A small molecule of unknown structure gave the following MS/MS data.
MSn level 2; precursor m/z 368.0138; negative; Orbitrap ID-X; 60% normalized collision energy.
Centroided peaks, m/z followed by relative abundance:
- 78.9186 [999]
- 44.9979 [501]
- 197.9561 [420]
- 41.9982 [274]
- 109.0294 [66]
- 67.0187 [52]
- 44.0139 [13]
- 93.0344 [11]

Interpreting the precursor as [M+HCOO]- gives M = 368.0138 - 44.9982, i.e. 323.0156 Da.
Elemental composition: C14H14BrNO3, -0.3 ppm, RDBE 8.
Which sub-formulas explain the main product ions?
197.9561 C7H5BrNO-, loss of C8H10O4
109.0294 C6H5O2-, loss of C9H10BrNO3
78.9186 Br-, loss of C15H15NO5; bromide
67.0187 C4H3O-, loss of C11H12BrNO4
41.9982 CNO-, loss of C14H15BrO4; cyanate
Bond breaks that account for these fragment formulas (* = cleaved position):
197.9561 *NC(=O)c1cccc(Br)c1
109.0294 *CC(O)c1ccoc1
67.0187 *c1ccoc1
Answer: C14H14BrNO3, c1cc(C(O)CCNC(=O)c2cccc(Br)c2)co1
Configuration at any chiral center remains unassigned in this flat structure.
